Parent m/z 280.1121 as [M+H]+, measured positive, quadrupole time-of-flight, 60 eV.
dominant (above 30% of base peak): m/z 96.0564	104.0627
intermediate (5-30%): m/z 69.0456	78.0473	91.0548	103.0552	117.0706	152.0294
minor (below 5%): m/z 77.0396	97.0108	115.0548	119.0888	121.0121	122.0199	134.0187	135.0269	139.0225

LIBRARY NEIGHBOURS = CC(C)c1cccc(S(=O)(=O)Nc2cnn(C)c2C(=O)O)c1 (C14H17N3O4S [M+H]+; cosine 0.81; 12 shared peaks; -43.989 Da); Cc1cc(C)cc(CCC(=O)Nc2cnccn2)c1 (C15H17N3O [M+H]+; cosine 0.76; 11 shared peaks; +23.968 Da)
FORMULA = C13H17N3O2S
RDBE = 7
SMILES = CC(C)c1ccc(S(=O)(=O)Cc2cnn(C)n2)cc1
